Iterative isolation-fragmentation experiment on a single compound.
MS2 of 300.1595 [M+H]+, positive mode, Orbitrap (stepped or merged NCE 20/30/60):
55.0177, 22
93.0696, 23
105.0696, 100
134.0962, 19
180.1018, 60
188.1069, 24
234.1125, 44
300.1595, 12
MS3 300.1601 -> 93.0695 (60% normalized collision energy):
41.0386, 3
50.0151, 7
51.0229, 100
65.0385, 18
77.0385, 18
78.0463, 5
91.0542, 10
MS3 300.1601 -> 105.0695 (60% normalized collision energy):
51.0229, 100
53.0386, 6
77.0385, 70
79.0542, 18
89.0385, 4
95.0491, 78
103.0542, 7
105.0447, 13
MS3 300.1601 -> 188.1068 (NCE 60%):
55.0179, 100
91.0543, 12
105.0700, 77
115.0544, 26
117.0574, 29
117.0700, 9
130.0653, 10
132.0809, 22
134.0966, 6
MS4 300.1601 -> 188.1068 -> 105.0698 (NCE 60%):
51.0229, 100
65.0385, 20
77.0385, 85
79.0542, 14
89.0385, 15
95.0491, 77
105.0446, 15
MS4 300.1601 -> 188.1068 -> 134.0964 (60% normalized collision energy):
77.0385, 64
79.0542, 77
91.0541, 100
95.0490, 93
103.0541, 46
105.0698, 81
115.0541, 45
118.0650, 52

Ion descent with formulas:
C18H22NO3+ -(C11H13NO3)-> C7H9+
C18H22NO3+ -(C10H13NO3)-> C8H9+
C18H22NO3+ -(C6H8O2)-> C12H14NO+ -(C4H5NO)-> C8H9+
C18H22NO3+ -(C6H8O2)-> C12H14NO+ -(C3H2O)-> C9H12N+
FORMULA: C18H21NO3
SMILES: O=C(O)CN(CCc1ccccc1)C(=O)C1CC2C=CC1C2
